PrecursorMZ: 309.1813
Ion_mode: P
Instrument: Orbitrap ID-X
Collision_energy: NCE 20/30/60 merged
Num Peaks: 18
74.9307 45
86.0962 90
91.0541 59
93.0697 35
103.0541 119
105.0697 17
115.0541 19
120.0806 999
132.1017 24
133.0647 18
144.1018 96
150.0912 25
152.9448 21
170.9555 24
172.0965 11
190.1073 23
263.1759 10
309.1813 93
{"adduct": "[M+H]+", "neutral_mass": "308.1736", "precursor_ion": "C16H25N2O4+", "fragments": "144.1018 C7H14NO2+; 120.0806 C8H10N+; 103.0541 C8H7+", "diagnostic_ions": "91.0541 = benzyl/tropylium; 86.0962 = leucine/isoleucine immonium", "formula": "C16H24N2O4", "rdbe": "6", "class": "Peptidomimetics / Hybrid peptides", "np_class": "Amino acids and Peptides / Small peptides / Dipeptides", "groups": "carboxylic acid; amide; alcohol; primary amine; benzene ring", "smiles": "CC(C)CC(NC(=O)C(O)C(N)Cc1ccccc1)C(=O)O", "name": "Bestatin", "main_family": "Streptomycetaceae"}
